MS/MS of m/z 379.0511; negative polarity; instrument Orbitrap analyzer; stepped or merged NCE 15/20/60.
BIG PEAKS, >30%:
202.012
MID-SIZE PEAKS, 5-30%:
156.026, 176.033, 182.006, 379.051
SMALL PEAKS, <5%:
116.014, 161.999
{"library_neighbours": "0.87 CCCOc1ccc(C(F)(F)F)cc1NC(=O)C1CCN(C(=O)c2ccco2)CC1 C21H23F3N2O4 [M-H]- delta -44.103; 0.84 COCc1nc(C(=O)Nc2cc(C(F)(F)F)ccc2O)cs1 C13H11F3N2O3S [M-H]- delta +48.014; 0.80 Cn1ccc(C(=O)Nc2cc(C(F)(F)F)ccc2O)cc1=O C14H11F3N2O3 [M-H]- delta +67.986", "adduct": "[M-H]-", "formula": "C15H10F6N2O3", "fragments": "202.012 C8H3F3NO2-; 182.006 C8H2F2NO2-; 156.026 C7H4F2NO-", "smiles": "O=C(Nc1cc(C(F)(F)F)ccc1O)Nc1cc(C(F)(F)F)ccc1O"}
